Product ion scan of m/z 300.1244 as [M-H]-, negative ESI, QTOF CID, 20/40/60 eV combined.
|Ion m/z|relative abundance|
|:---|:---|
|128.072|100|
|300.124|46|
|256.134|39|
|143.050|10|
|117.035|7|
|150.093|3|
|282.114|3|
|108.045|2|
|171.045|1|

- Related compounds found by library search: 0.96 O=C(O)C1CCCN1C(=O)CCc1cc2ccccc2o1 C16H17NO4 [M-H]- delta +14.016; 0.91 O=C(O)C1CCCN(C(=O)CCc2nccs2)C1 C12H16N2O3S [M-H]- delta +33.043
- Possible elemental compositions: C17H19NO4 (+0.9 ppm), C15H24FNS2 (-5.8 ppm), C13H15N7O2 (+9.8 ppm); 32 CHNOPSFCl formulas within 10 ppm
- Which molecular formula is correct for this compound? C17H19NO4
- Structural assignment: O=C(O)C1CCCCN1C(=O)CCc1cc2ccccc2o1
